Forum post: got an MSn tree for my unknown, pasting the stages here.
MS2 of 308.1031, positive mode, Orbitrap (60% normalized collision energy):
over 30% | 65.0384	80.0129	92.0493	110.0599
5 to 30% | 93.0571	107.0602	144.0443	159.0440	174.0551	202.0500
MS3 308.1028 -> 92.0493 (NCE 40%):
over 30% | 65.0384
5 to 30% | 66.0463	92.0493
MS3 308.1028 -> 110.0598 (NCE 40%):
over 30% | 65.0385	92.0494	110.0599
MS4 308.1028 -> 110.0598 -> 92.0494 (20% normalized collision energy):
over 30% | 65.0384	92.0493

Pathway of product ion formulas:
C17H14N3O3+ -(C11H8N2O3)-> C6H6N+
{"adduct": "[M+H]+", "formula": "C17H13N3O3", "smiles": "O=c1ccc(-c2ccc3c(c2)OCO3)nn1Cc1cccnc1"}
